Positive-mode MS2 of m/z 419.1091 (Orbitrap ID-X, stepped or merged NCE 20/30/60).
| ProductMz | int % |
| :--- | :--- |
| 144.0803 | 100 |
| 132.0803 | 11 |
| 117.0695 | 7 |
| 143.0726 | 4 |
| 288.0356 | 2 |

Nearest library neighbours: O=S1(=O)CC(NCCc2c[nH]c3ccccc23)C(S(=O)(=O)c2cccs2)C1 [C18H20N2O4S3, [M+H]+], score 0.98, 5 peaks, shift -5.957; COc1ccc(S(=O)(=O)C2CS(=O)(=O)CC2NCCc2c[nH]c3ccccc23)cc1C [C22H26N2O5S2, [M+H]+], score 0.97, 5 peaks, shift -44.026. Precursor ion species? [M+H]+. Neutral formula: C20H22N2O4S2. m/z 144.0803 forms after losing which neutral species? C10H13NO4S2. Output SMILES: C(Cc1c[nH]c2ccccc12)NC1CS(=O)(=O)CC1S(=O)(=O)c1ccccc1.
